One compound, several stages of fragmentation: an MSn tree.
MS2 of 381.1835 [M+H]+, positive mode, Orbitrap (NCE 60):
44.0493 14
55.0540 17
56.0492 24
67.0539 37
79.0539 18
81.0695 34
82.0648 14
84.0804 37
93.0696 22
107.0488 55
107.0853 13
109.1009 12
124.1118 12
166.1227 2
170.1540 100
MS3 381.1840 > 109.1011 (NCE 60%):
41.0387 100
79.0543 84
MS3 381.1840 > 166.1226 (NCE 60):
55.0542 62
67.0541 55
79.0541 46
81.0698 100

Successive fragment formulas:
C19H29N2O4S+ -(C11H16N2O4S)-> C8H13+
C19H29N2O4S+ -(C9H13NO3S)-> C10H16NO+
Deduce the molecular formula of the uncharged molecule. C19H28N2O4S
Top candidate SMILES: CS(=O)(=O)c1ccc(CNC(=O)N2CCC(C3CCOCC3)CC2)cc1
